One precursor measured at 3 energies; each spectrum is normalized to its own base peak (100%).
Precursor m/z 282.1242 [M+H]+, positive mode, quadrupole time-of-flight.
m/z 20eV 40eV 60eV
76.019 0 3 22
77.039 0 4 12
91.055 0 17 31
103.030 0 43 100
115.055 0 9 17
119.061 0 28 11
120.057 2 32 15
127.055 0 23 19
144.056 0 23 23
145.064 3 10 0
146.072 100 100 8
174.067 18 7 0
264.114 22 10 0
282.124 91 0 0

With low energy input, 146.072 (C8H8N3+) is the prominent product ion; with high energy input, 103.030 (C6H3N2+) is.
Top-ranked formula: C16H15N3O2. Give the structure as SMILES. O1CCN(c2cccc(C#N)n2)CC1c1cccc(O)c1.
